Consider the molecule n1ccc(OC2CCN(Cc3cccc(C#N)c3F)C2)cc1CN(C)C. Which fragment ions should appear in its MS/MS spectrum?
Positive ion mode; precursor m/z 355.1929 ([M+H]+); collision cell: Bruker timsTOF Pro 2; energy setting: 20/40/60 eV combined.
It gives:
355.194:32 203.098:53 153.103:18 134.041:100 107.030:11
CCS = 178.5
